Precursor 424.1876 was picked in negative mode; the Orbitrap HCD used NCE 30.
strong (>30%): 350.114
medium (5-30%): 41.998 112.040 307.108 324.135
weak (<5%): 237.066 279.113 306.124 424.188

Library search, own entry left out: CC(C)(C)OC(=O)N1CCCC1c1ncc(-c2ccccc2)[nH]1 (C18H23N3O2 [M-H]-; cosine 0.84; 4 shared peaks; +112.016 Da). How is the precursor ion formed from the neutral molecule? [M-H]-. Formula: C23H27N3O5. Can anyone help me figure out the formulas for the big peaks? 350.114 C19H16N3O4-, 324.135 C18H18N3O3-, 112.040 C5H6NO2-. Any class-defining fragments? 41.998 = cyanate. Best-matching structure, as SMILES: CC(C)(C)OC(=O)NCCCC#Cc1cccc2c1CN(C1CCC(=O)NC1=O)C2=O. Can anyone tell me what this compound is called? tert-Butyl (5-(2-(2,6-dioxopiperidin-3-yl)-1-oxoisoindolin-4-yl)pent-4-yn-1-yl)carbamate.
